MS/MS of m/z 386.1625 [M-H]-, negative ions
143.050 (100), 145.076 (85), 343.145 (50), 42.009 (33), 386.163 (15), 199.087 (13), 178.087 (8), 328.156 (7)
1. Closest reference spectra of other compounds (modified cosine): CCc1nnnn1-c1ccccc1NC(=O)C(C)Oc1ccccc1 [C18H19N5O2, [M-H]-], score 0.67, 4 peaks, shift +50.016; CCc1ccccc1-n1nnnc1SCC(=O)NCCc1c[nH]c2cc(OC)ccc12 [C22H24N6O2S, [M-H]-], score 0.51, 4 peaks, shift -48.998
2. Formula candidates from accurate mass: C22H21N5O2 (+0.6 ppm), C13H30ClN5O4S (-2.4 ppm), C13H27ClFN5O5 (+3.4 ppm); 41 CHNOPSFCl formulas within 5 ppm
3. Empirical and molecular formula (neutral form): C22H21N5O2
4. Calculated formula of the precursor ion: C22H20N5O2-
5. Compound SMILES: Cc1ccc(-n2nnnc2CNC(=O)COc2ccc3ccccc3c2)cc1C
6. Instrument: Orbitrap ID-X
7. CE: NCE 20%
